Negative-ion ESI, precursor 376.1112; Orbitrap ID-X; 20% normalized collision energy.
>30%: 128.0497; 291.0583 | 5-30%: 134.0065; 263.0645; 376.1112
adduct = [M-H]-
neutral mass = 377.1198
precursor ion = C21H18N3O2S-
fragments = 291.0583 C17H11N2OS-, 263.0645 C16H11N2S-, 134.0065 C7H4NS-
formula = C21H19N3O2S
rdbe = 14
groups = amide; ketone; benzene ring; pyridine; indole; thiophene
smiles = CC(C)NC(=O)Cn1cc(C(=O)c2cc3cccnc3s2)c2ccccc21
